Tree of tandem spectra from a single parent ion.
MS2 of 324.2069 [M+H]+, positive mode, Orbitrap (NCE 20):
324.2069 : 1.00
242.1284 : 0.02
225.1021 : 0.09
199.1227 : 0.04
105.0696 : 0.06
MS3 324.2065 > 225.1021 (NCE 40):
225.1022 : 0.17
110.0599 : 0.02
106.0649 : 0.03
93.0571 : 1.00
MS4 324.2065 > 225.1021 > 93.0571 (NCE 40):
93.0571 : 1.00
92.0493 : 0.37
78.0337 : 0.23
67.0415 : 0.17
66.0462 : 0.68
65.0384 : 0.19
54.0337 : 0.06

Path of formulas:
C20H26N3O+ -(C6H13N)-> C14H13N2O+ -(C8H6NO)-> C6H7N+
Q: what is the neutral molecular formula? C20H25N3O. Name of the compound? N-cyclohexyl-N'-{3-[2-(2-pyridinyl)ethyl]phenyl}urea. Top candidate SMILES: O=C(Nc1cccc(CCc2ccccn2)c1)NC1CCCCC1.
